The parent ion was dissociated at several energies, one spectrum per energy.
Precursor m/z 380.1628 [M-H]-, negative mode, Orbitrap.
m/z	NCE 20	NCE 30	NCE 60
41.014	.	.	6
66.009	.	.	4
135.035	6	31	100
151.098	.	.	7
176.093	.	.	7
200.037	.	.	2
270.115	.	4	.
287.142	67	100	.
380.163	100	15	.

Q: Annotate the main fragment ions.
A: 287.142 C14H16FN6-
Q: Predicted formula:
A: C19H20FN7O
Q: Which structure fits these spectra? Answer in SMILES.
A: Fc1ccc(Nc2nc(NN=Cc3ccco3)nc(N3CCCCC3)n2)cc1
Q: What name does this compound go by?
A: N-(4-fluorophenyl)-4-[(2E)-2-(furan-2-ylmethylidene)hydrazinyl]-6-(piperidin-1-yl)-1,3,5-triazin-2-amine
